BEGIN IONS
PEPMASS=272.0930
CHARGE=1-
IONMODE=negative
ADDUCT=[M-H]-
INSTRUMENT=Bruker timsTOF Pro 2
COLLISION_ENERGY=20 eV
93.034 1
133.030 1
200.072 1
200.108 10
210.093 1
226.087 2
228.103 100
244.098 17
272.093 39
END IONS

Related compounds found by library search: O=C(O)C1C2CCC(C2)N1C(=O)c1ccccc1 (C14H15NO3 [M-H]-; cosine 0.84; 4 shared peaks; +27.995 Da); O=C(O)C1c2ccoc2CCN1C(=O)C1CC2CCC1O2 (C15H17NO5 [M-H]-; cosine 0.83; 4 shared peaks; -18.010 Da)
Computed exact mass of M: 273.1001
Best-fit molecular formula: C15H15NO4
Functional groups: carboxylic acid; amide; benzene ring; piperidine; furan
Proposed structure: O=C(c1coc2ccccc12)N1CCCCC1C(=O)O
